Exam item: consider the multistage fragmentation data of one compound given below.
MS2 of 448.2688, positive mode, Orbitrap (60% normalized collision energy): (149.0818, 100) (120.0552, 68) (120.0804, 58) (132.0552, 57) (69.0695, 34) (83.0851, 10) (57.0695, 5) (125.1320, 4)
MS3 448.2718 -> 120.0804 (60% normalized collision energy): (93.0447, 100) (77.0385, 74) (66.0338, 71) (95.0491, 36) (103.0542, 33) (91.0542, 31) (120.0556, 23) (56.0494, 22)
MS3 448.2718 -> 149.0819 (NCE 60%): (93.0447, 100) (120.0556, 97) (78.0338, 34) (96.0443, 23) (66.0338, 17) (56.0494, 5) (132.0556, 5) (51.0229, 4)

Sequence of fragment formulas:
C26H34N5O2+ -(C18H24N4O2)-> C8H10N+
C26H34N5O2+ -(C19H25NO2)-> C7H9N4+
{"adduct": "[M+H]+", "formula": "C26H33N5O2", "smiles": "CC(C)C1CCC(C(=O)NC(Cc2ccccc2)C(=O)NCc2nnc3ccccn23)CC1"}
